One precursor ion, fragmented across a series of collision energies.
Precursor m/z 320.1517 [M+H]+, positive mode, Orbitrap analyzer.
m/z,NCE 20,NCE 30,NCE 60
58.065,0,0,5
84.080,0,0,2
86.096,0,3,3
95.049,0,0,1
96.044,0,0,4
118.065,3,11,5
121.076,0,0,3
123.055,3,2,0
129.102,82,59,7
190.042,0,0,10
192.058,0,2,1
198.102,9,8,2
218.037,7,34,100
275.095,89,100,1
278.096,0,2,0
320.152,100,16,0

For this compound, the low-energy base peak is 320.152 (C17H23ClN3O+) and the high-energy base peak is 218.037 (C12H9ClNO+).
Fragments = 275.095 C15H16ClN2O+, 218.037 C12H9ClNO+, 190.042 C11H9ClN+, 129.102 C6H13N2O+
Formula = C17H22ClN3O
Smiles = CN(C)CCCNC(=O)c1cc(-c2ccc(Cl)cc2)cn1C
Name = 4-(4-chlorophenyl)-N-[3-(dimethylamino)propyl]-1-methyl-1H-pyrrole-2-carboxamide
